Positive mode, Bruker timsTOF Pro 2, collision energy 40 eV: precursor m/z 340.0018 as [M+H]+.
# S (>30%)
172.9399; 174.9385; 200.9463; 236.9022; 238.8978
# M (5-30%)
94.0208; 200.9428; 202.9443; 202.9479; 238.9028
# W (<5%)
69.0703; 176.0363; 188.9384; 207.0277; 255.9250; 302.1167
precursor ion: C11H16BrFNO3S+
fragments: 236.9022 C6H3BrFO2S+, 172.9399 C6H3BrF+, 94.0208 C6H3F+, 69.0703 C5H9+
formula: C11H15BrFNO3S
rdbe: 4
name: 5-bromo-2-fluoro-N-[(2S)-1-hydroxy-3-methylbutan-2-yl]benzene-1-sulfonamide
smiles: S(=O)(=O)(NC(CO)C(C)C)c1cc(Br)ccc1F
